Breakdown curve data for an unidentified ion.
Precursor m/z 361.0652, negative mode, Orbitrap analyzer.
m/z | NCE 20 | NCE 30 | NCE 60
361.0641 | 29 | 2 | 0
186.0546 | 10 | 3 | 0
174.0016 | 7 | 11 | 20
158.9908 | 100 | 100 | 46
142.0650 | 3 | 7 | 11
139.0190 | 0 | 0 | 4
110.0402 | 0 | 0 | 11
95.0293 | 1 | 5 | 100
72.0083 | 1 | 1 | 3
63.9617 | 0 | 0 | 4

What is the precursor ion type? [M-H]-
Neutral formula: C17H15FN2O4S
Predicted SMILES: C(=O)(O)C(Cc1c[nH]c2ccccc12)NS(=O)(=O)c1ccc(F)cc1
Compound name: L-Tryptophan, N-((4-fluorophenyl)sulfonyl)-
